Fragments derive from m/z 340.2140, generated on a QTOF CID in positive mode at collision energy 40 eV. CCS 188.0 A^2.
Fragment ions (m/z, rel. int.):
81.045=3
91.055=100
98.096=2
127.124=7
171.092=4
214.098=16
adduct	[M+H]+
formula	C19H25N5O
smiles	O=C(NCc1nccn1Cc1ccccc1)N1CCN(C2CC2)CC1
